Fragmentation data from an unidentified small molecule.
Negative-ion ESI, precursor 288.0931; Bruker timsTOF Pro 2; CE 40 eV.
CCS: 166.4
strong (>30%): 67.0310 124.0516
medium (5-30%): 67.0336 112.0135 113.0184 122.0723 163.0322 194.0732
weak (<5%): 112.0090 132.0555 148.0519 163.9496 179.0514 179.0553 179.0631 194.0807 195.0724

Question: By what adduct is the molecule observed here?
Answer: [M-H]-
Question: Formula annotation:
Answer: C13H15N5OS
Question: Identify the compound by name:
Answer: N-({2,6-dimethylimidazo[2,1-b][1,3]thiazol-5-yl}methyl)-N-methyl-1H-pyrazole-3-carboxamide
Question: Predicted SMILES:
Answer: Cc1cn2c(CN(C)C(=O)c3cc[nH]n3)c(C)nc2s1
